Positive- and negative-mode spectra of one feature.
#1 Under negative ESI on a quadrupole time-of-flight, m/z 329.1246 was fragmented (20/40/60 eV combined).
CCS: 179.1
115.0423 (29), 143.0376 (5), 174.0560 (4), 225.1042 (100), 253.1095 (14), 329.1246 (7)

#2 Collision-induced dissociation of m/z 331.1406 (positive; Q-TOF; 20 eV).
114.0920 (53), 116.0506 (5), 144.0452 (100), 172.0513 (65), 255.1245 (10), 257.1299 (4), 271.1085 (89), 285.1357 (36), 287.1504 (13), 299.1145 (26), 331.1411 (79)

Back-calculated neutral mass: 330.1319 from 329.1246 as [M-H]-; 330.1333 from 331.1406 as [M+H]+.
Formula: C16H18N4O4
Fragments: from the [M-H]- precursor, 253.1095 C14H13N4O-, 174.0560 C10H8NO2-, 115.0423 C8H5N-
Name: 2-(methoxymethyl)-1-[4-(1H-1,2,3-triazol-1-yl)benzoyl]pyrrolidine-2-carboxylic acid
Smiles: COCC1(C(=O)O)CCCN1C(=O)c1ccc(-n2ccnn2)cc1
